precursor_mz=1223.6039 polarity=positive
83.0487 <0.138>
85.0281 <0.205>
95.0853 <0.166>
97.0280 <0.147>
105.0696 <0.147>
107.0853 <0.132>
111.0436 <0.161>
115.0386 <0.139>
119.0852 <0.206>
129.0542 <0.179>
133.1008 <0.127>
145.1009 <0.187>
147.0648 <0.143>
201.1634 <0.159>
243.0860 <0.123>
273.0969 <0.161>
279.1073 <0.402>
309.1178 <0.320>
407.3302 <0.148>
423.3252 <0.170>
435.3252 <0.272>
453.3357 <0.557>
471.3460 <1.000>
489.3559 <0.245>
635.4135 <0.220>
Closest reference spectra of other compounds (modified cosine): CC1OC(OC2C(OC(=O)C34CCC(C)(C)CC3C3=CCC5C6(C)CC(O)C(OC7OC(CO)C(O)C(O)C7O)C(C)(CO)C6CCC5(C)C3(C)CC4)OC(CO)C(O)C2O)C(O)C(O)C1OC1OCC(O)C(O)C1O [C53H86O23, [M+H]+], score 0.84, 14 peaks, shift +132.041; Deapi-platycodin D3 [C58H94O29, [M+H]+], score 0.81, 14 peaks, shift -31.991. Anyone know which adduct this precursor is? [M+H]+. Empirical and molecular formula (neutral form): C58H94O27. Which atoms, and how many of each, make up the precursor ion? C58H95O27+. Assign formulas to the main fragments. 635.4135 C36H59O9+; 309.1178 C12H21O9+; 279.1073 C11H19O8+; 273.0969 C12H17O7+; 147.0648 C6H11O4+; 129.0542 C6H9O3+; 97.0280 C5H5O2+; 85.0281 C4H5O2+. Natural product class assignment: Terpenoids; Triterpenoids; Oleanane triterpenoids. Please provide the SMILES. CC1OC(OC2C(OC(=O)C34CCC(C)(C)CC3C3=CCC5C6(C)CC(O)C(OC7OC(CO)C(O)C(O)C7O)C(C)(CO)C6CCC5(C)C3(C)CC4)OC(CO)C(O)C2O)C(O)C(OC2OCC(O)(CO)C2O)C1OC1OCC(O)C(O)C1O. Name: Polygalasaponin V. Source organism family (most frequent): Polygalaceae. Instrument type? Orbitrap ID-X, MSn scans merged into one pseudo-MS2. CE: merged NCE 15/20/40/60.
